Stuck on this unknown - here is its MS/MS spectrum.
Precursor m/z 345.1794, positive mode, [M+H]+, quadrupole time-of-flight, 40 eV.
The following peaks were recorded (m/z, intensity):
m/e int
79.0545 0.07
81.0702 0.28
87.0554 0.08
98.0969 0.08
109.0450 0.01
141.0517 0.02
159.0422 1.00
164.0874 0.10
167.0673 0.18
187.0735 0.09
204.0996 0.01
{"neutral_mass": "344.1712", "precursor_ion": "C17H24F3N2O2+", "fragments": "187.0735 C10H10F3+, 164.0874 C10H11FN+, 159.0422 C8H6F3+, 87.0554 C3H7N2O+, 81.0702 C6H9+", "formula": "C17H23F3N2O2", "rdbe": "6", "groups": "alcohol, urea, benzene ring, trifluoromethyl", "smiles": "CC(Cc1ccc(C(F)(F)F)cc1)NC(=O)NC1CCC(O)CC1"}
